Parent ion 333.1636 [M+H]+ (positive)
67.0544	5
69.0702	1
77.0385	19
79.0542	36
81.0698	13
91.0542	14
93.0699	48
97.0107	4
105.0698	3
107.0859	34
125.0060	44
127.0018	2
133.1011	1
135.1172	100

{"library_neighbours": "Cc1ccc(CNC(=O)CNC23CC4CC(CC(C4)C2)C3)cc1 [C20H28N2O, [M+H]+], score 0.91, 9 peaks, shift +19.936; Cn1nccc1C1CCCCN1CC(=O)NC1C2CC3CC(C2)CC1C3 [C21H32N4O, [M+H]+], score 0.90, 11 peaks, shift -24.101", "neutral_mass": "332.1558", "candidate_formulas": "C10H26ClFN6OS (+0.6 ppm), C18H24N2O2S (+1.4 ppm), C8H22F2N8O2S (+2.6 ppm), C16H26FO4P (+3.2 ppm); 51 CHNOPSFCl formulas within 10 ppm", "formula": "C18H24N2O2S", "fragments": "135.1172 C10H15+, 125.0060 C6H5OS+, 107.0859 C8H11+, 93.0699 C7H9+, 79.0542 C6H7+", "smiles": "C12CC3CC(C1)CC(NC(=O)CNC(=O)c1ccc(C)s1)(C3)C2", "instrument": "Bruker timsTOF Pro 2", "collision_energy": "60 eV", "ccs": "186.6"}
